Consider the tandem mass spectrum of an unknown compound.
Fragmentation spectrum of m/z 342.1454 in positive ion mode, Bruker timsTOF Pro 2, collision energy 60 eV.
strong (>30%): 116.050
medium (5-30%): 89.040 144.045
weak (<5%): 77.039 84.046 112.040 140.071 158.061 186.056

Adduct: [M+H]+
Fragments: 186.056 C11H8NO2+; 144.045 C9H6NO+; 116.050 C8H6N+
Formula: C18H19N3O4
Rdbe: 11
Smiles: Cc1oc(-c2ccccc2)nc1C(=O)NCCCN1C(=O)CCC1=O
